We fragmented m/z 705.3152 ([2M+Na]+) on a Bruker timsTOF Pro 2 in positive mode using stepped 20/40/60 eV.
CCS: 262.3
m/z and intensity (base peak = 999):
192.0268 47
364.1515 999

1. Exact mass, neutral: 341.1627
2. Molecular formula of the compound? C20H23NO4
3. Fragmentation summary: 364.1515 C20H23NNaO4+, 192.0268 C7H7NNaO4+
4. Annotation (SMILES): CC(C)C1CCc2ccccc2C1NC(=O)c1ccoc1CC(=O)O
